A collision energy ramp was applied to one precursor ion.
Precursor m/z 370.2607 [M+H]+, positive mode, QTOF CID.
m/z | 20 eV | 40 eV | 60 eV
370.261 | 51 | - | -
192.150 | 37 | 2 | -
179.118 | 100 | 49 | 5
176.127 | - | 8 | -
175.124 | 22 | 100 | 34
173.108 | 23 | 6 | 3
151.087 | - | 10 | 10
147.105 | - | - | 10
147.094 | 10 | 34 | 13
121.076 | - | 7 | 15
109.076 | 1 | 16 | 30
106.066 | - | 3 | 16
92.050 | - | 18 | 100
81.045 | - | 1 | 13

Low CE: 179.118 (C10H15N2O+) most intense. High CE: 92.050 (C6H6N+) most intense.
FORMULA	C21H31N5O
SMILES	CCn1cc(C2OCCCC2NC2CCN(Cc3ccncc3)CC2)cn1
NAME	N-[(2R,3S)-2-(1-ethyl-1H-pyrazol-4-yl)oxan-3-yl]-1-[(pyridin-4-yl)methyl]piperidin-4-amine
